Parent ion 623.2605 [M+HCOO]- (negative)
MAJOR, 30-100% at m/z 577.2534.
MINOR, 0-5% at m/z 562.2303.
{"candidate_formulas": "C32H38N2O8 (-0.9 ppm), C20H44ClFN8O4S2 (+4.1 ppm), C23H43N6O7PS (-4.9 ppm); 230 CHNOPSFCl formulas within 5 ppm", "formula": "C32H38N2O8", "class": "Yohimbine alkaloids", "smiles": "COC(=O)C1C2CC3c4[nH]c5ccccc5c4CCN3CC2CC(OC(=O)c2cc(OC)c(OC)c(OC)c2)C1OC", "name": "Deserpidine", "main_family": "Apocynaceae", "instrument": "Orbitrap ID-X", "collision_energy": "NCE 20%"}
